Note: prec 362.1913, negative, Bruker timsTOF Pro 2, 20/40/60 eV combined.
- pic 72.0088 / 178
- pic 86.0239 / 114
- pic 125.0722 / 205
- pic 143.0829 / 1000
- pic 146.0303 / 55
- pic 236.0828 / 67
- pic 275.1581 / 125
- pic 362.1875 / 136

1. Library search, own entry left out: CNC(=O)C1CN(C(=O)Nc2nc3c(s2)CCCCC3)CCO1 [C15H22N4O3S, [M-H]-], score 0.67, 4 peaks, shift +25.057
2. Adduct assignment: [M-H]-
3. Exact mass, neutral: 363.1970
4. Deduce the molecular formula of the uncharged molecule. C16H27F2N3O4
5. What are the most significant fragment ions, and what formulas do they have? 275.1581 C13H21F2N2O2-; 143.0829 C6H11N2O2-; 125.0722 C6H9N2O-; 86.0239 C3H4NO2-; 72.0088 C2H2NO2-
6. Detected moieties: amide, methoxy, urea, morpholine
7. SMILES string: COC1(CNC(=O)N2CC(C)OC(C(N)=O)C2)CCC(C(F)F)CC1
